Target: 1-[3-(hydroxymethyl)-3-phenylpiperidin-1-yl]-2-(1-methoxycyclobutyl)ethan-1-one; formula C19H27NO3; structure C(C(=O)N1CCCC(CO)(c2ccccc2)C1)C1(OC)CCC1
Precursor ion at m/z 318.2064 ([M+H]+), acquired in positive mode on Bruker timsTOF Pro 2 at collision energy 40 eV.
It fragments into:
mass,norm. int.
82.066,3
91.055,100
115.054,3
117.071,3
129.070,34
142.078,4
143.086,3
144.082,3
145.102,3
155.086,7
157.102,9
158.061,9
171.081,4
172.113,11
174.128,33
182.098,3
192.139,4
200.107,32
218.118,12
286.181,7
